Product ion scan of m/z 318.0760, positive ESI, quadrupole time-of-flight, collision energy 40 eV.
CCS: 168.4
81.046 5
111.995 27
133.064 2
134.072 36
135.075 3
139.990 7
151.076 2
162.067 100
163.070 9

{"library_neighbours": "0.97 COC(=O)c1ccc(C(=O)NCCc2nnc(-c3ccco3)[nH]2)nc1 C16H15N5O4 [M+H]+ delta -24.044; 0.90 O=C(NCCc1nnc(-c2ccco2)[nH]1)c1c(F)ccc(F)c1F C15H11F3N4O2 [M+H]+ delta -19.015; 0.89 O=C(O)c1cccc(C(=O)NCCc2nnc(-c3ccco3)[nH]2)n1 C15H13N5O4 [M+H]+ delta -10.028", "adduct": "[M+H]+", "formula": "C14H12ClN5O2", "name": "3-chloro-N-{2-[5-(furan-2-yl)-4H-1,2,4-triazol-3-yl]ethyl}pyridine-2-carboxamide", "smiles": "c1ccc(Cl)c(C(=O)NCCc2nnc(-c3ccco3)[nH]2)n1"}
